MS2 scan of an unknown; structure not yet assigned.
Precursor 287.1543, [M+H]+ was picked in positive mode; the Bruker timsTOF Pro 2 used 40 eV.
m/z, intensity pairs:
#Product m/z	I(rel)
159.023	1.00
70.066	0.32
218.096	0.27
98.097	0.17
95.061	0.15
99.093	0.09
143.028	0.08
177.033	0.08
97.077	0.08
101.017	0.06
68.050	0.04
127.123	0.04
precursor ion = C12H23N4O2S+
formula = C12H22N4O2S
rdbe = 4
groups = secondary amine, sulfonamide, pyrrolidine, imidazole
smiles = CCCN(C1CCNC1)S(=O)(=O)c1cn(C)c(C)n1
name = 1,2-dimethyl-N-propyl-N-(pyrrolidin-3-yl)-1H-imidazole-4-sulfonamide
